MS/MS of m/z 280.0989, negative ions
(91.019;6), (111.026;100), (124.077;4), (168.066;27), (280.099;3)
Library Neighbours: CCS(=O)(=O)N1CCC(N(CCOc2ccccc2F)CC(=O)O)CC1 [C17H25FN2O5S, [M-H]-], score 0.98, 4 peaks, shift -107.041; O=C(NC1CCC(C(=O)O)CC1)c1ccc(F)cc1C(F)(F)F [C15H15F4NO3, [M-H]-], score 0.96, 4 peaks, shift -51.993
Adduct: [M-H]-
Formula: C14H16FNO4
Fragments: 168.066 C8H10NO3-, 124.077 C7H10NO-, 111.026 C6H4FO-, 91.019 C6H3O-
Rdbe: 7
Smiles: CC(CNC(=O)C1CC1C(=O)O)Oc1ccccc1F
Instrument: Bruker timsTOF Pro 2
Collision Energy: 20/40/60 eV combined
Ccs: 165.8
